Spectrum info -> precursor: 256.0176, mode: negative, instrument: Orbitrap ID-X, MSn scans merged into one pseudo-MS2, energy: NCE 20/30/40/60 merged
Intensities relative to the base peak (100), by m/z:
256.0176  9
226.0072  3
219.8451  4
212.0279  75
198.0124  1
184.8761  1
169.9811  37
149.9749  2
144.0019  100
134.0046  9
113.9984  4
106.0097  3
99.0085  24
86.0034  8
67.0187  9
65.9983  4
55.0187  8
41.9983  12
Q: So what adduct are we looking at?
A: [M-H]-
Q: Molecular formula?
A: C11H9ClFNO3
Q: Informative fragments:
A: 41.9983 = cyanate
Q: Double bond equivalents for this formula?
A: 7
Q: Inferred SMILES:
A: O=C(O)C1CC(=O)N(c2ccc(Cl)c(F)c2)C1
